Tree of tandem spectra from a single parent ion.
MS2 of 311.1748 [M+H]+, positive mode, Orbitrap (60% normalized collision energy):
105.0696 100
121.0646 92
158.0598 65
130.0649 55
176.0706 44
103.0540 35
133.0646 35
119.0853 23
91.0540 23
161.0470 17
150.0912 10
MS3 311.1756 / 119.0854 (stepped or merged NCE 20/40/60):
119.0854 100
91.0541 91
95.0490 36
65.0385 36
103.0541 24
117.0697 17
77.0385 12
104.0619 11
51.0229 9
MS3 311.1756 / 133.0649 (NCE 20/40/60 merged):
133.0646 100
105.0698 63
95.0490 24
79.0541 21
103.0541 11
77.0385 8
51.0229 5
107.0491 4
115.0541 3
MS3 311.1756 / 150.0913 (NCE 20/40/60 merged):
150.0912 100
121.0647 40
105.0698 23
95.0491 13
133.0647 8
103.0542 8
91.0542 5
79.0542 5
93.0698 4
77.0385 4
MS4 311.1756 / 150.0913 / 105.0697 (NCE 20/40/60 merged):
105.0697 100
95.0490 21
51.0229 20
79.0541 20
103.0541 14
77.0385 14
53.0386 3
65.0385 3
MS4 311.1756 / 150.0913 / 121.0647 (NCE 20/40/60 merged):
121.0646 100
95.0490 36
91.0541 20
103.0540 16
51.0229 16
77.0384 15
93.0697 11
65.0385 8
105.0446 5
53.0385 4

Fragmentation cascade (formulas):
C19H23N2O2+, minus C10H12N2O2 gives C9H11+
C19H23N2O2+, minus C10H14N2O gives C9H9O+
C19H23N2O2+, minus C10H11NO gives C9H12NO+, minus CH3NO gives C8H9+
C19H23N2O2+, minus C10H11NO gives C9H12NO+, minus CH3N gives C8H9O+
1. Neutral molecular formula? C19H22N2O2
2. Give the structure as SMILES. Cc1cccc(CCNC(=O)N2CCc3ccc(O)cc3C2)c1
